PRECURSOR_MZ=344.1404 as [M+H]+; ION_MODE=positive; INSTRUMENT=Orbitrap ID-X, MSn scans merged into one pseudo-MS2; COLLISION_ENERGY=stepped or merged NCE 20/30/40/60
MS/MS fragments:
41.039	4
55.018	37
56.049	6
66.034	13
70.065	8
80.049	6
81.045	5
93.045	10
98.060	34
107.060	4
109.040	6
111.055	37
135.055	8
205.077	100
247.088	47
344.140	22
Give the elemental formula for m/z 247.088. C13H12FN2O2+. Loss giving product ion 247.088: C5H7NO. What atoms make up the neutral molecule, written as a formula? C18H18FN3O3. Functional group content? amide, lactam, benzene ring, pyridine, aryl fluoride. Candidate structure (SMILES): Fc1ccccc1Oc1ccc(NC(=O)CC2CCCC(=O)N2)cn1.
